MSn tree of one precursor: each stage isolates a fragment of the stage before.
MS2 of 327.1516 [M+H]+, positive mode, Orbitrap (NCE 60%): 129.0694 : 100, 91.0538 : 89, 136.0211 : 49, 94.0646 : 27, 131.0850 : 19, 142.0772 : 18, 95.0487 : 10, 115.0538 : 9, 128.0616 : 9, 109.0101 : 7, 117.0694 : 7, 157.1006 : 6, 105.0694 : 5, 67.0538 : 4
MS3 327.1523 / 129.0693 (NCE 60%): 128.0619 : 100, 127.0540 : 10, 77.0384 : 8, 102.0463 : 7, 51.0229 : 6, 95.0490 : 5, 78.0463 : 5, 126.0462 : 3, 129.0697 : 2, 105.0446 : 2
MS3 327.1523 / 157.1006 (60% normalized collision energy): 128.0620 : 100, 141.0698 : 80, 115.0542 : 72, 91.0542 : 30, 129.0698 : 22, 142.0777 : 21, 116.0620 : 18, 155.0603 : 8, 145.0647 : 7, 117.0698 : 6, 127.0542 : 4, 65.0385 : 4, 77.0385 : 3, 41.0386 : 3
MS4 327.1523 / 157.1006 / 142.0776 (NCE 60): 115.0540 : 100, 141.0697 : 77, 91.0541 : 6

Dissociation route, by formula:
C19H23N2OS+, minus C9H14N2OS gives C10H9+
C19H23N2OS+, minus C7H10N2OS gives C12H13+, minus CH3 gives C11H10+
Which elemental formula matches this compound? C19H22N2OS
Structure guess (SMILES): c1cccc(NC(=S)NCC2(c3ccccc3)CCOCC2)c1
